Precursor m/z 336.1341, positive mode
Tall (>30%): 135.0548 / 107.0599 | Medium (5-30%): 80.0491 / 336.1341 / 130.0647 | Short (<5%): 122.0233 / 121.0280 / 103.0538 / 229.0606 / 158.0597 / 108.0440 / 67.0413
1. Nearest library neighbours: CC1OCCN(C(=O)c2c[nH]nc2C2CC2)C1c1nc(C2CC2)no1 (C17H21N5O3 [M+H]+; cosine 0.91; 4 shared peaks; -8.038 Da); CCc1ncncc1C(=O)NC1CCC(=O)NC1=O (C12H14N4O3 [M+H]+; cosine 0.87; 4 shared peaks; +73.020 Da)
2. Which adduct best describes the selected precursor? [M+H]+
3. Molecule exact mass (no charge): 335.1270
4. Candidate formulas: C17H19F2N3S (+0.1 ppm), C19H17N3O3 (-0.5 ppm), C16H18FN3O4 (-3.9 ppm); 27 CHNOPSFCl formulas within 5 ppm
5. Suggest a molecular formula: C19H17N3O3
6. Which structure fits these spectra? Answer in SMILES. c1(NC(=O)N2N=C(c3ccco3)CC2c2ccco2)ccc(C)cc1
7. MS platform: Orbitrap ID-X
8. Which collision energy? stepped or merged NCE 15/20/60
